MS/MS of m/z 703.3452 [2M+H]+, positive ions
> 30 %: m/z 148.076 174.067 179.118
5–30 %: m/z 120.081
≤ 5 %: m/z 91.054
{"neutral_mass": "351.1695", "formula": "C19H21N5O2", "fragments": "179.118 C10H15N2O+, 174.067 C9H8N3O+, 148.076 C9H10NO+", "smiles": "CNC(=O)c1ccc(CN(C)Cc2c(O)nnn2-c2ccccc2)cc1", "instrument": "Bruker timsTOF Pro 2", "collision_energy": "60 eV", "ccs": "251.4"}
